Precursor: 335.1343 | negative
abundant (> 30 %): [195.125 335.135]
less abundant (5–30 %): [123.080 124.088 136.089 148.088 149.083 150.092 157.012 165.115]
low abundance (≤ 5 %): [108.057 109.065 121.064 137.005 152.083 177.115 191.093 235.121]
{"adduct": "[M-H]-", "neutral_mass": "336.1409", "formula": "C13H19F3N4O3", "fragments": "195.125 C9H15N4O-; 165.115 C8H13N4-; 124.088 C6H10N3-", "name": "1-{2-[3-(propan-2-yl)-1H-1,2,4-triazol-5-yl]morpholin-4-yl}-2-(2,2,2-trifluoroethoxy)ethan-1-one", "smiles": "CC(C)c1n[nH]c(C2CN(C(=O)COCC(F)(F)F)CCO2)n1", "instrument": "Bruker timsTOF Pro 2", "collision_energy": "stepped 20/40/60 eV", "ccs": "171.2"}
